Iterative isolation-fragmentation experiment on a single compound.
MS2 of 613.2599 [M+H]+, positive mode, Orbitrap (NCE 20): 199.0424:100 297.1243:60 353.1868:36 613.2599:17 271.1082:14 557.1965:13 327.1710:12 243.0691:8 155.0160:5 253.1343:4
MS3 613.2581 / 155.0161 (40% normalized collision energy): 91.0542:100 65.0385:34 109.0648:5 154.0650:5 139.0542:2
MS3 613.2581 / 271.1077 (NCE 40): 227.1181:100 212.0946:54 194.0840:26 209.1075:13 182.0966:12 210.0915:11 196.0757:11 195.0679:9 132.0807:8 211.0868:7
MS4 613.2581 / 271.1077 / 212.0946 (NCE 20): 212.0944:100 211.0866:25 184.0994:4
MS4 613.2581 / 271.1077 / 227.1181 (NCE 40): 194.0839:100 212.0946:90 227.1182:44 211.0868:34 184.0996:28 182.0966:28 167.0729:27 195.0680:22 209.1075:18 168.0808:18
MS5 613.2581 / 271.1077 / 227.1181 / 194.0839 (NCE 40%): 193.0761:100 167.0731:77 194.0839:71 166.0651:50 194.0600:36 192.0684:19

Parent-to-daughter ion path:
C32H41N2O8S+, minus C25H34N2O6 gives C7H7O2S+
C32H41N2O8S+, minus C17H26O5S gives C15H15N2O3+, minus CO2 gives C14H15N2O+, minus CH5O gives C13H10N2+
Formula	C32H40N2O8S
Smiles	Cc1ccc(S(=O)(=O)OCCOCCOCCOc2ccc(C=Cc3ccc(N(C)C(=O)OC(C)(C)C)cc3)cn2)cc1
